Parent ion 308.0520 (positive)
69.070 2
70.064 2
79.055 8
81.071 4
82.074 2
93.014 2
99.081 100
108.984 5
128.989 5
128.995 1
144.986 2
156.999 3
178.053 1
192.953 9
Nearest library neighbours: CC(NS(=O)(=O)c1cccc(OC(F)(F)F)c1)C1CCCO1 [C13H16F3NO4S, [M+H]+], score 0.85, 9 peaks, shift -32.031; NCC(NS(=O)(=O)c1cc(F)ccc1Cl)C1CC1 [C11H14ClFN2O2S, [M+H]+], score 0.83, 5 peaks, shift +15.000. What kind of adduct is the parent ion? [M+H]+. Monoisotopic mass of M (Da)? 307.0445. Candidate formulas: C12H15ClFNO3S (+0.7 ppm), C11H7F2N7S (-1.5 ppm), C13H10F5NS (-2.2 ppm), C10H11F2N3O4S (+2.9 ppm), C12H9F4NO4 (-6.7 ppm); 69 CHNOPSFCl formulas within 10 ppm. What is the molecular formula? C12H15ClFNO3S. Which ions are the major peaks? 192.953 C6H3ClFO2S+, 128.989 C6H3ClF+, 108.984 C6H2Cl+, 99.081 C6H11O+, 81.071 C6H9+. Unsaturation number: 5. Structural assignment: CC(NS(=O)(=O)c1c(F)cccc1Cl)C1CCCO1. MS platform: Bruker timsTOF Pro 2. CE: stepped 20/40/60 eV. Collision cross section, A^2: 157.4.
